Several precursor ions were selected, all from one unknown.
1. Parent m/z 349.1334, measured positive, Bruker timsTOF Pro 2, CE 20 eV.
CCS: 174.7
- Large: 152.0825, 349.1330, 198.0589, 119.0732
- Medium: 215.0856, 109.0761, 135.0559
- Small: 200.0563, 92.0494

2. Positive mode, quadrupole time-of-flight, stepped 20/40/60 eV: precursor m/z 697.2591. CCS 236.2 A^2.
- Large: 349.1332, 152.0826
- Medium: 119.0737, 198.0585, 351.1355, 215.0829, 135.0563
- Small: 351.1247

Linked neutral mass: 348.1261 from 349.1334 as [M+H]+; 348.1259 from 697.2591 as [2M+H]+
Predicted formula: C16H20N4O3S
Write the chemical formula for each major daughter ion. from the [2M+H]+ precursor, 349.1332 C16H21N4O3S+, 198.0585 C9H12NO2S+, 152.0826 C7H10N3O+, 135.0563 C7H7N2O+, 119.0737 C8H9N+
Give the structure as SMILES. CC(NC(=O)NCc1cccnc1)c1ccccc1NS(C)(=O)=O
